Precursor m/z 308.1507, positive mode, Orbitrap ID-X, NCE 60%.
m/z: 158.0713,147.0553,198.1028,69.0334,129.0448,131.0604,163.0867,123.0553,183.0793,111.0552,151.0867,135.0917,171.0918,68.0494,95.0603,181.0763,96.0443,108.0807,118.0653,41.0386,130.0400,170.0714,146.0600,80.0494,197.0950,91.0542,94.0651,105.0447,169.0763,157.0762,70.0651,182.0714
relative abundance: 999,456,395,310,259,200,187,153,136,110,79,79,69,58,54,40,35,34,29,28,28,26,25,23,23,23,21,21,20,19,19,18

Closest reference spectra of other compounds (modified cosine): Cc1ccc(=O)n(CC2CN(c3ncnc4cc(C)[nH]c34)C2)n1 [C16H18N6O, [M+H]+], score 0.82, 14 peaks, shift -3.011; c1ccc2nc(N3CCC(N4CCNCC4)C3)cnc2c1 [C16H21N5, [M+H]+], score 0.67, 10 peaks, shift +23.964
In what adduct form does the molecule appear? [M+H]+
Formula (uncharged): C17H17N5O
Which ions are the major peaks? 198.1028 C12H12N3+; 163.0867 C9H11N2O+; 158.0713 C9H8N3+; 147.0553 C8H7N2O+; 131.0604 C8H7N2+; 129.0448 C8H5N2+; 123.0553 C6H7N2O+; 111.0552 C5H7N2O+
Structure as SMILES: Cc1ccc(=O)n(CC2CN(c3cnc4ccccc4n3)C2)n1
